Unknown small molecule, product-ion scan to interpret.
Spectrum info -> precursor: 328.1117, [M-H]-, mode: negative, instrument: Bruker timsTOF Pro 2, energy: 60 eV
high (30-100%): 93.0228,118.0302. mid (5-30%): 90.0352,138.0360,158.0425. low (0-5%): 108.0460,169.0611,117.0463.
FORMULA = C14H17F2N3O4
SMILES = NC(=O)C1(NC(=O)c2ccnc(OCC(F)F)c2)CCOCC1
